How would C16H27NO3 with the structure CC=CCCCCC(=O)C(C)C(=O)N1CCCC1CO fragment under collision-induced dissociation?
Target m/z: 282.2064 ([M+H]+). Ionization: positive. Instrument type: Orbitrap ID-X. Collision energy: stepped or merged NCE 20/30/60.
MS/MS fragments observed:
282.2066 83
264.1958 41
140.1068 15
128.0703 31
125.0957 14
107.0852 2
102.0910 100
100.0753 4
97.1009 9
85.0645 13
84.0804 85
81.0696 17
79.0539 8
69.0696 3
67.0540 15
57.0697 6
56.0493 17
55.0540 40
55.0177 2
43.0177 6
